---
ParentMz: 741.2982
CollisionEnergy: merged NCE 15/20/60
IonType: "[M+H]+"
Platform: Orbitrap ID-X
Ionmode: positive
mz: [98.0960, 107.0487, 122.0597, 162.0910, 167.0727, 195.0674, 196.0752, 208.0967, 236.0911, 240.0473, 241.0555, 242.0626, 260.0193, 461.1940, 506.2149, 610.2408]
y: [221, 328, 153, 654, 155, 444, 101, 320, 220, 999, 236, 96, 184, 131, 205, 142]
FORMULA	C37H48N4O8S2
CLASS	Carboxylic acids and derivatives / Amino acids, peptides, and analogues
GROUPS	carboxylic acid, amide, phenol, aniline nitrogen, sulfonamide, thioether, benzene ring
NAME	Odevixibat
SMILES	c1(C(NC(=O)COc2cc3c(cc2SC)N(c2ccccc2)CC(CCCC)(CCCC)NS3(=O)=O)C(=O)NC(CC)C(=O)O)ccc(O)cc1
